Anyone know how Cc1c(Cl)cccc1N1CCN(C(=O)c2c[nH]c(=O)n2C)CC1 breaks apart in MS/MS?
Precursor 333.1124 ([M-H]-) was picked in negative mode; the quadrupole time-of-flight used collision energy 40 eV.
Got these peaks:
x <- c(82.018, 95.026, 96.033, 97.041, 108.033, 109.005, 123.057, 137.034, 140.027, 152.081, 164.044, 165.057, 166.061, 209.085, 318.090, 333.113)
height <- c(54, 31, 118, 1000, 119, 41, 153, 33, 218, 28, 39, 30, 189, 138, 40, 267)
CCS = 187.8
